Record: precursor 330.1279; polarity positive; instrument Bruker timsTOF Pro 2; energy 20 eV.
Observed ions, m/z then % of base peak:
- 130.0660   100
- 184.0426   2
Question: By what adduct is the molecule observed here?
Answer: [M+H]+
Question: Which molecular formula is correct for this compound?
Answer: C17H19N3O2S
Question: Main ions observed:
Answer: 130.0660 C9H8N+
Question: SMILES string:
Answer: CC12CCC(=O)N1C(C(=O)NCc1cc3ccccc3[nH]1)CS2
Question: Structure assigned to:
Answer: N-[(1H-indol-2-yl)methyl]-7a-methyl-5-oxo-hexahydropyrrolo[2,1-b][1,3]thiazole-3-carboxamide
